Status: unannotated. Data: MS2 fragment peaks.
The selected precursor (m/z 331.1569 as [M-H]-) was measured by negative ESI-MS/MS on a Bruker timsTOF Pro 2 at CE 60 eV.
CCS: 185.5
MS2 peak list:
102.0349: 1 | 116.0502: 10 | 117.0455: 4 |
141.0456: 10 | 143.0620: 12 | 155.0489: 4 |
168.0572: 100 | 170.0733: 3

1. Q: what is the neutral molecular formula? C20H20N4O
2. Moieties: amide; benzene ring; pyridine; imidazole
3. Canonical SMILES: Cc1cc(C)cc(C(=O)N2CCc3nc[nH]c3C2c2cccnc2)c1
